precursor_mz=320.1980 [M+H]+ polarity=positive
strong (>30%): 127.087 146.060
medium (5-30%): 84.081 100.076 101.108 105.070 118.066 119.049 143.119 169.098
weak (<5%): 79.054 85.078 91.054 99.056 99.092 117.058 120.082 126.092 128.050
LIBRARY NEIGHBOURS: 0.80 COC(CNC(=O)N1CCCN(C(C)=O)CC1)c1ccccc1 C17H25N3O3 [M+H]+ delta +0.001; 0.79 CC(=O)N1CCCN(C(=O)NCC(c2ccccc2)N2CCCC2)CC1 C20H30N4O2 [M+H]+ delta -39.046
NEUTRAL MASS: 319.1896
CANDIDATE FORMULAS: C10H25N9OS (+1.4 ppm), C15H30NO4P (-1.6 ppm), C17H25N3O3 (+3.5 ppm); 18 CHNOPSFCl formulas within 10 ppm
FORMULA: C17H25N3O3
DIAGNOSTIC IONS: 91.054 = benzyl/tropylium
SMILES: COCc1ccccc1CNC(=O)N1CCCN(C(C)=O)CC1
INSTRUMENT: Bruker timsTOF Pro 2
COLLISION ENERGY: 40 eV
